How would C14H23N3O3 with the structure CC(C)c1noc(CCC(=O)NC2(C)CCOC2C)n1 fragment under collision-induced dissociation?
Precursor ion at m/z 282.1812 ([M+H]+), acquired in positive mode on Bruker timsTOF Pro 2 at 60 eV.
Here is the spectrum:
strong (>30%): 77.039 79.055 [C6H7+] 81.070 [C6H9+] 82.066 [C5H8N+] 83.073 [C5H9N+] 98.097 [C6H12N+] 99.081 [C6H11O+]
medium (5-30%): 68.051 [C4H6N+] 69.008 [C2HN2O+] 70.066 [C4H8N+] 72.045 [C3H6NO+] 82.030 [C4H4NO+] 96.081 [C6H10N+] 100.040 110.061 [C6H8NO+] 125.036 [C5H5N2O2+]
